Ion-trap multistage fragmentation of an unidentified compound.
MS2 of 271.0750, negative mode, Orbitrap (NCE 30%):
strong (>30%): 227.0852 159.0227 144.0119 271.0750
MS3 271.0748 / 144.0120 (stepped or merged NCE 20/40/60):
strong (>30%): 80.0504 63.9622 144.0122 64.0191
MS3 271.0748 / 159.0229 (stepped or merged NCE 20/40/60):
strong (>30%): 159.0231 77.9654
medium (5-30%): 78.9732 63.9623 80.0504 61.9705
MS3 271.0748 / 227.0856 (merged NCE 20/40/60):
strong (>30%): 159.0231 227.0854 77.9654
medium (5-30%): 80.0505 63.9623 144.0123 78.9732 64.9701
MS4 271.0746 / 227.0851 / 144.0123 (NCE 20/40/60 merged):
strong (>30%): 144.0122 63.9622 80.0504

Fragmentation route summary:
C11H15N2O4S-, minus C6H9NO2 gives C5H6NO2S-
C11H15N2O4S-, minus C6H8O2 gives C5H7N2O2S-
C11H15N2O4S-, minus CO2 gives C10H15N2O2S-, minus C5H9N gives C5H6NO2S-
1. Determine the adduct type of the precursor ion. [M-H]-
2. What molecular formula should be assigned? C11H16N2O4S
3. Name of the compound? 1-[(1-methyl-1H-pyrrol-3-yl)sulfonyl]piperidine-4-carboxylic acid
4. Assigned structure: Cn1ccc(S(=O)(=O)N2CCC(C(=O)O)CC2)c1
